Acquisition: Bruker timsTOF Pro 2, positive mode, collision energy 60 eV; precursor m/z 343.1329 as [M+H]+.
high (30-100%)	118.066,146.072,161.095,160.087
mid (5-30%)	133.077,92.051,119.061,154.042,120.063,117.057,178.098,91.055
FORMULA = C18H19ClN4O
NAME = N-(2-chloro-4,6-dimethylphenyl)-1,3,6-trimethyl-1H-pyrazolo[3,4-b]pyridine-4-carboxamide
SMILES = Cc1cc(C)c(NC(=O)c2cc(C)nc3c2c(C)nn3C)c(Cl)c1
